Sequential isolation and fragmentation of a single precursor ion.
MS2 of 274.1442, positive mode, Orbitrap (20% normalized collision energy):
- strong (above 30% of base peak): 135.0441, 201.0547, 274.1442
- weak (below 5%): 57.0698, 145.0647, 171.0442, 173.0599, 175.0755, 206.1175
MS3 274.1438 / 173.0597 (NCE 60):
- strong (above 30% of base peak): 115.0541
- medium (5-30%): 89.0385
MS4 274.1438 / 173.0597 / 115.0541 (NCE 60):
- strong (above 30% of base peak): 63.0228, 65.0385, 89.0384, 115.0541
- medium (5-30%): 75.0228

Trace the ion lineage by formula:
C16H20NO3+, minus C5H11NO gives C11H9O2+, minus C2H2O2 gives C9H7+
ADDUCT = [M+H]+
FORMULA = C16H19NO3
SMILES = CC(C)CNC(=O)C=CC=Cc1ccc2c(c1)OCO2
NAME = Piperlonguminine
REPORTED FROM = Piper longum, Piper retrofractum, Zanthoxylum lemairei, among others
